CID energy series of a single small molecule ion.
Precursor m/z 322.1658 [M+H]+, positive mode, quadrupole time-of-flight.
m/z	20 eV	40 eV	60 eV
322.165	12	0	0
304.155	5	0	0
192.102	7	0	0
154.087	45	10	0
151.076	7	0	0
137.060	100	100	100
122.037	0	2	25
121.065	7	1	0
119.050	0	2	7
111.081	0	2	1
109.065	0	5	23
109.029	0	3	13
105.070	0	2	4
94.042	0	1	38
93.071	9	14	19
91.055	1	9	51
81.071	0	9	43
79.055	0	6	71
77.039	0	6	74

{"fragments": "154.087 C8H12NO2+, 137.060 C8H9O2+, 122.037 C7H6O2+, 109.065 C7H9O+, 109.029 C6H5O2+, 94.042 C6H6O+, 93.071 C7H9+, 91.055 C7H7+", "formula": "C17H23NO5", "smiles": "CC(C)c1occc1C(=O)NC1CCOC2(C1)CC(C(=O)O)C2"}
